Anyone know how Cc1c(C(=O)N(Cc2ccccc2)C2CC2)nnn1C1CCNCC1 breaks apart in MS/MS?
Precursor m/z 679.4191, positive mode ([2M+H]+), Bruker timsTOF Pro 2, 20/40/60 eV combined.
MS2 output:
big peaks (over 30%): m/z 340.215
mid-size peaks (5 to 30%): m/z 84.081 229.135 257.140
small peaks (up to 5%): m/z 82.066 91.055 146.097 243.150
